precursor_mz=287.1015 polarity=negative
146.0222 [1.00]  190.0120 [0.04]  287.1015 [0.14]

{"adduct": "[M-H]-", "formula": "C13H15F3N2O2", "fragments": "146.0222 C6H3F3N-", "groups": "amide, pyridine, trifluoromethyl", "smiles": "O=C(NCC1CCCOC1)c1ccc(C(F)(F)F)nc1", "instrument": "Orbitrap ID-X", "collision_energy": "NCE 30"}
